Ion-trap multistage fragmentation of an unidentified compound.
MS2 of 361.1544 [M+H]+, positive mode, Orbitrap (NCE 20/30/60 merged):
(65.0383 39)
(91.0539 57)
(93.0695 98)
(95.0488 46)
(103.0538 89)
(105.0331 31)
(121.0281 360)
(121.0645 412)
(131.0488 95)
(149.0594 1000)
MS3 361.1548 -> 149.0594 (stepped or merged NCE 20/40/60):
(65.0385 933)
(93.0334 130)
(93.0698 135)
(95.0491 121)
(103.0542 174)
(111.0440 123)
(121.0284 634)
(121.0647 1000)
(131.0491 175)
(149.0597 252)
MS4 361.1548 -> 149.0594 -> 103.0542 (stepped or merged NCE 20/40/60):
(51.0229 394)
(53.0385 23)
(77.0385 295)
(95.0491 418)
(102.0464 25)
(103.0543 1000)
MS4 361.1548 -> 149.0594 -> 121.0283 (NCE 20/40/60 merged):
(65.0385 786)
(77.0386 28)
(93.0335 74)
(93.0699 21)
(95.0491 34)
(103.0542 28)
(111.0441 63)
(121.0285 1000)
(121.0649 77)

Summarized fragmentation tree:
C22H21N2O3+ -(C13H12N2O)-> C9H9O2+ -(CH2O2)-> C8H7+
C22H21N2O3+ -(C13H12N2O)-> C9H9O2+ -(C2H4)-> C7H5O2+
1. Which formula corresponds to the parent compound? C22H20N2O3
2. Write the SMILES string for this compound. CCOc1ccccc1C(=O)Nc1cccc(NC(=O)c2ccccc2)c1
